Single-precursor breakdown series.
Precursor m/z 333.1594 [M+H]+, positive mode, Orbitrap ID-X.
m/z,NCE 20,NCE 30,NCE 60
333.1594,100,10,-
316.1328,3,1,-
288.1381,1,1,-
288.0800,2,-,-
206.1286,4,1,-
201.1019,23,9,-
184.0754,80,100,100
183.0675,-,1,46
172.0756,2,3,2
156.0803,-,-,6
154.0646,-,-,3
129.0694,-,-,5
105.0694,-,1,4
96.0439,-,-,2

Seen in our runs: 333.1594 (C21H21N2O2+) tops the low-energy scan, 184.0754 (C12H10NO+) tops the high-energy scan.
1. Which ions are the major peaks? 201.1019 C12H13N2O+, 184.0754 C12H10NO+, 183.0675 C12H9NO+
2. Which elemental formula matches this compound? C21H20N2O2
3. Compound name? 2-(3-methylphenyl)-N-{[3-(pyridin-2-yloxy)phenyl]methyl}acetamide
4. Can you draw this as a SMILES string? Cc1cccc(CC(=O)NCc2cccc(Oc3ccccn3)c2)c1
